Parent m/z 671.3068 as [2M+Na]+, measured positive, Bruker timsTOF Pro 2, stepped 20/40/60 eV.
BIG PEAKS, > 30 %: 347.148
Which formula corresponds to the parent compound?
C18H20N4O2
Interpreted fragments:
347.148 C18H20N4NaO2+
